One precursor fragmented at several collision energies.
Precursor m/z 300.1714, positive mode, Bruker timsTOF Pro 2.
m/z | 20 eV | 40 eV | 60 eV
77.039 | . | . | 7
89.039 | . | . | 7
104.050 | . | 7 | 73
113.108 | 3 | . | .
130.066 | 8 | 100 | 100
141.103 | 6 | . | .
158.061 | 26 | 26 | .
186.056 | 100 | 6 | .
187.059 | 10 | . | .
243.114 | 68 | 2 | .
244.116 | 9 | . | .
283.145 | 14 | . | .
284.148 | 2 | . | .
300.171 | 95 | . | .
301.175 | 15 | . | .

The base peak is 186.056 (C11H8NO2+) when the collision energy is low and 130.066 (C9H8N+) when it is high.
Selected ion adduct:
[M+H]+
Provide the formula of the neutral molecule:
C17H21N3O2
Predicted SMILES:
c1cccc(-c2nc(C)c(C(=O)N3CC(C)NC(C)C3)o2)c1
What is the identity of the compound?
3,5-dimethyl-1-(4-methyl-2-phenyl-1,3-oxazole-5-carbonyl)piperazine
